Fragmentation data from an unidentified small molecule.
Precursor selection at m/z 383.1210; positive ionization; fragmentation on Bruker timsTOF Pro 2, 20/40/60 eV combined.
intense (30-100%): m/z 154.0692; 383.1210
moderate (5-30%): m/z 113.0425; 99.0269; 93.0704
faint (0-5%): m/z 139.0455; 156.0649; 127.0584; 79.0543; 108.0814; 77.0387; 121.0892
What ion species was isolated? [M+H]+
Exact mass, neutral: 382.1133
Which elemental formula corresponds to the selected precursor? C16H23N4O3S2+
Formula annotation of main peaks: 154.0692 C8H12NS+; 139.0455 C7H9NS+
Interpret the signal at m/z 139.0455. C7H9NS+
Neutral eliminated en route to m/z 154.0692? C8H11N3O3S
Determine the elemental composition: C16H22N4O3S2
Unsaturation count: 8
Functional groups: sulfonamide; thiazole; pyrimidine
Write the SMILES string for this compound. CC(C)(C)c1csc(Cn2cnc3c(c2=O)CCN(S(C)(=O)=O)C3)n1
